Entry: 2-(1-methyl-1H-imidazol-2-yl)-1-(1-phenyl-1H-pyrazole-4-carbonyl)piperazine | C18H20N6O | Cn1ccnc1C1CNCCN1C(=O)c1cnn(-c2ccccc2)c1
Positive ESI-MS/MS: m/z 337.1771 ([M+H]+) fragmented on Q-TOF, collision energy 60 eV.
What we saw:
# m/z,интенсивность,отнесение
171.0559,999,C10H7N2O+
145.0414,65,C8H5N2O+
144.0450,87,
143.0610,84,C9H7N2+
129.0457,70,
116.0501,301,
104.0500,64,
97.0765,72,C5H9N2+
89.0393,64,
83.0613,92,C4H7N2+
77.0396,100,C6H5+
Ion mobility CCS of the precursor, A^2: 186.3
